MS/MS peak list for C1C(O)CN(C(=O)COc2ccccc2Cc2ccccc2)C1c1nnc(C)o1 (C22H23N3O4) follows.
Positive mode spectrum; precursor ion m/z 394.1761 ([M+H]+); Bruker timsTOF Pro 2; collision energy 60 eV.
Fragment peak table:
[85.0399, 20]  [86.0605, 68]  [91.0546, 999]  [141.0704, 32]  [167.0865, 29]  [178.0786, 56]  [179.0855, 90]  [182.0730, 33]
